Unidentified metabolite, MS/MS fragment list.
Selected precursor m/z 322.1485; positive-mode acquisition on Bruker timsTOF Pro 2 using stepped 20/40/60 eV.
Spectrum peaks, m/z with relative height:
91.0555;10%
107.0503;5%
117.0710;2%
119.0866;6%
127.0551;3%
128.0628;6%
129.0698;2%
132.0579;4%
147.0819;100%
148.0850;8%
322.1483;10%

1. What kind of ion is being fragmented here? [M+H]+
2. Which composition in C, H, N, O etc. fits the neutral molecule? C17H23NO3S
3. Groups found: tertiary amine, benzene ring
4. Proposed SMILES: C1COc2ccc(CCN(C3CC3)C3CCS(=O)(=O)C3)cc21
